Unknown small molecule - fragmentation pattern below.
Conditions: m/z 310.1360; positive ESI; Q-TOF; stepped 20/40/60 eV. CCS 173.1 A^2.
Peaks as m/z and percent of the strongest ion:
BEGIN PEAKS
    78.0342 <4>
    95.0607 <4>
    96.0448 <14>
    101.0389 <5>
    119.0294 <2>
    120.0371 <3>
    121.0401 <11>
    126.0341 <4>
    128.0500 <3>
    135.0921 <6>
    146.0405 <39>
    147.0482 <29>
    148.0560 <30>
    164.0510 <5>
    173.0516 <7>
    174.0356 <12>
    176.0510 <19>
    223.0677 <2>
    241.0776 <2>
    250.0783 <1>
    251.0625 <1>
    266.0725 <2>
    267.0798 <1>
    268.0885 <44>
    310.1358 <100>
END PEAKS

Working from [M+H]+: M = 310.1360 - 1.0073 = 309.1287 Da.
Taking C18H16FN3O from the 33 candidates at 10 ppm (+3.2 ppm error, RDBE 12).
Assigned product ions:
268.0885 C15H11FN3O+, loss of propene (C3H6)
176.0510 C10H7FNO+, loss of C8H10N2
148.0560 C9H7FN+, loss of C9H10N2O
147.0482 C9H6FN+, loss of C9H11N2O
146.0405 C9H5FN+, loss of C9H12N2O
Observed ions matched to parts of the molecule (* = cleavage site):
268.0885 *N(C(=O)c1cnc2ccc(F)cc2c1)c1cccnc1
176.0510 *C(=O)c1cnc2ccc(F)cc2c1
148.0560 *c1cnc2ccc(F)cc2c1
147.0482 *c1cnc2ccc(F)cc2c1
Our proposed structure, CC(C)N(C(=O)c1cnc2ccc(F)cc2c1)c1cccnc1, matches the formula C18H16FN3O.
